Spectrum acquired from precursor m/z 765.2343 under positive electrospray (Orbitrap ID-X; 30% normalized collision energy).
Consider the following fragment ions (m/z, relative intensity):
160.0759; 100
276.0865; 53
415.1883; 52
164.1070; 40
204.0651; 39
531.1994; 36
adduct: [M+H]+
neutral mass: 764.2276
formula: C34H40N2O18
fragments: 276.0865 C14H14NO5+, 204.0651 C11H10NO3+
class: Organic acids and derivatives > Carboxylic acids and derivatives > Amino acids, peptides, and analogues
smiles: CC(=O)OCOC(=O)CN(CC(=O)OCOC(C)=O)c1ccccc1OCCOc1ccccc1N(CC(=O)OCOC(C)=O)CC(=O)OCOC(C)=O
name: Bapta-am
